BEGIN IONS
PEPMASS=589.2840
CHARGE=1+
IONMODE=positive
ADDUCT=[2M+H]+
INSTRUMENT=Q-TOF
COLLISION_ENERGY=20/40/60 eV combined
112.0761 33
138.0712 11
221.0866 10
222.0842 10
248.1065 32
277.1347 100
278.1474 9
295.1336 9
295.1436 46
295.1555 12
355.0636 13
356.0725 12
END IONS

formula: C15H19FN2O3
precursor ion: C30H39F2N4O6+
smiles: CC1(C(=O)NCc2ccc(CO)c(F)c2)CCC(=O)NC1
